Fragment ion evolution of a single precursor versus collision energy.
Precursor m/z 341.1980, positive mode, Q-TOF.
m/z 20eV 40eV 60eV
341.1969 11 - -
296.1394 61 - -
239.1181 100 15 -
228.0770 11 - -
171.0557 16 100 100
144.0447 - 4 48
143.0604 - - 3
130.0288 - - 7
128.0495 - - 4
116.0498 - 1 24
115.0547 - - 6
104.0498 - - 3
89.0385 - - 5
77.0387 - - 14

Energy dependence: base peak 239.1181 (C15H15N2O+) at low CE -> 171.0557 (C10H7N2O+) at high CE.
Adduct	[M+H]+
Fragments	296.1394 C17H18N3O2+; 239.1181 C15H15N2O+; 228.0770 C12H10N3O2+; 171.0557 C10H7N2O+; 144.0447 C9H6NO+; 116.0498 C8H6N+; 77.0387 C6H5+
Formula	C19H24N4O2
Smiles	c1(-c2c(C(=O)NCC(=O)N(C)C)cnn2C2CCCC2)ccccc1
